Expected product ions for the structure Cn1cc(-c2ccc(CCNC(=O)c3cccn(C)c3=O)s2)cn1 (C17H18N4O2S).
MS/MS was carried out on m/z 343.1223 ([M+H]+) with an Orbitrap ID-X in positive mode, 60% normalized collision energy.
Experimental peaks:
{80.0493, 6}
{96.0442, 5}
{135.0439, 7}
{136.0393, 24}
{150.0371, 6}
{154.0498, 100}
{164.0529, 5}
{191.0638, 24}
